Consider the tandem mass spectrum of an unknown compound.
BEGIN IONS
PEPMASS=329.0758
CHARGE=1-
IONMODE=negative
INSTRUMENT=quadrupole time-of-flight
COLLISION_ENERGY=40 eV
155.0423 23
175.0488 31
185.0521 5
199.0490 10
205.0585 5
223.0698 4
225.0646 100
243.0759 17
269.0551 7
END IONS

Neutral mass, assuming [M-H]-: 329.0758 + 1.0073 = 330.0831 Da.
formula_candidates=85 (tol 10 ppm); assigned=C14H13F3N2O4; error=+1.0 ppm; rdbe=8
How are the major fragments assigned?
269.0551 C12H8F3N2O2-, loss of C2H4O2
243.0759 C11H10F3N2O-, loss of C3H2O3
225.0646 C11H8F3N2-, loss of C3H4O4
205.0585 C11H7F2N2-, loss of C3H5FO4
199.0490 C9H6F3N2-, loss of C5H6O4
175.0488 C7H6F3N2-, loss of C7H6O4
155.0423 C7H5F2N2-, loss of C7H7FO4
The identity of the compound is FC(F)(F)c1ccc(NC(C)=O)c(NC(=O)C2CC2C(=O)O)c1, formula C14H13F3N2O4.
